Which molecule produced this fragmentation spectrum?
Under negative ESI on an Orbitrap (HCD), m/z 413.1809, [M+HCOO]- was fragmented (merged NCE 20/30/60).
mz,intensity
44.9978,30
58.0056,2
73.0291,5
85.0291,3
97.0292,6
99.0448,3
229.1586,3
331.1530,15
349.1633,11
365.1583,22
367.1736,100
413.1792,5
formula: C19H28O7
smiles: C=C1CC(O)C(O)C2(C)C1C(O)C1OC(=O)C3C(C)C(O)C(O)C2C13C
name: Longilactone, delta-4(18)-Isomer, 2alpha-alcoho
reported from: Eurycoma longifolia
